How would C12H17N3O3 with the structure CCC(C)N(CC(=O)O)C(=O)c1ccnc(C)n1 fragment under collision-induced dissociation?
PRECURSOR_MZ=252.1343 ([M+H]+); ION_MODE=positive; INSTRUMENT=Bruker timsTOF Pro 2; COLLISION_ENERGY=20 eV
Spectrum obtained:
Ion m/z	INTENSITY	Ion
93.045	6	C5H5N2+
95.061	6	C5H7N2+
121.041	3	C6H5N2O+
123.056	3	C6H7N2O+
130.087	3	C6H12NO2+
139.051	4
150.067	100	C7H8N3O+
178.062	5	C8H8N3O2+
196.073	50	C8H10N3O3+
252.135	15	C12H18N3O3+
